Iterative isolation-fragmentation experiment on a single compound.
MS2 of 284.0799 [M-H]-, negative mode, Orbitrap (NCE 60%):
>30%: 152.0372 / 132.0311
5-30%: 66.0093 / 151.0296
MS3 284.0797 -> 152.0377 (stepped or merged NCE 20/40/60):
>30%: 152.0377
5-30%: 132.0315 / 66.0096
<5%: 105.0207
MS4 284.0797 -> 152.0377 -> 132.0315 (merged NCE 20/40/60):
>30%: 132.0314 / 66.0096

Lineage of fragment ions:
C10H11FN5O4- -(C5H8O4)-> C5H3FN5- -(FH)-> C5H2N5-
Assigned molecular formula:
C10H12FN5O4
Name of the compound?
Fludarabine
Structural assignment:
n1c(F)nc(N)c2ncn(C3OC(CO)C(O)C3O)c12
